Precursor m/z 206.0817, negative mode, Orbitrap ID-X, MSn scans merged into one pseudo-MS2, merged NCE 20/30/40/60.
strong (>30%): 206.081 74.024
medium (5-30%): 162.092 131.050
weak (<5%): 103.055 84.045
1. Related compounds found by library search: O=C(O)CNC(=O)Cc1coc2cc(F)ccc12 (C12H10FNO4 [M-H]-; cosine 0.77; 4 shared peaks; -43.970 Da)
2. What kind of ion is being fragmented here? [M-H]-
3. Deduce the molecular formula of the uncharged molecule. C11H13NO3
4. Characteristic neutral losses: CO2 (carbon dioxide) to 162.092, C2H5NO2 (glycine) to 131.050
5. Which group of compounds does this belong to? Organic acids and derivatives > Carboxylic acids and derivatives
6. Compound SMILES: O=C(O)CNC(=O)CCc1ccccc1
7. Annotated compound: Phenylpropionylglycine
